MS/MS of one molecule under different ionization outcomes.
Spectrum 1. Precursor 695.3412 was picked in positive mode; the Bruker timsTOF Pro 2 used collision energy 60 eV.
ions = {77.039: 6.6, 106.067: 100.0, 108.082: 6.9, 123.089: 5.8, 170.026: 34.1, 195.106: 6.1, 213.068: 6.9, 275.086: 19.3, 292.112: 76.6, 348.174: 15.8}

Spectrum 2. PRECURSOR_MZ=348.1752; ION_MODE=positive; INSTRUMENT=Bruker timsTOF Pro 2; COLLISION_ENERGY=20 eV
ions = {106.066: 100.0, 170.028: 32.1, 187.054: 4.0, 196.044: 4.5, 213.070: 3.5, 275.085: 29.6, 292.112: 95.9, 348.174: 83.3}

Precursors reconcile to 347.1670 from 695.3412 as [2M+H]+; 347.1679 from 348.1752 as [M+H]+.
Question: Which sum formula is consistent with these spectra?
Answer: C18H25N3O2S
Question: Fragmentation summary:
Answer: from the [M+H]+ precursor, 292.112 C14H18N3O2S+; 275.085 C14H15N2O2S+; 196.044 C9H10NO2S+; 170.028 C7H8NO2S+; 106.066 C7H8N+
Question: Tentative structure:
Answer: CC(NCc1ccccc1S(=O)(=O)NC(C)(C)C)c1ccncc1
Question: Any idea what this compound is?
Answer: N-tert-butyl-2-({[1-(pyridin-4-yl)ethyl]amino}methyl)benzene-1-sulfonamide
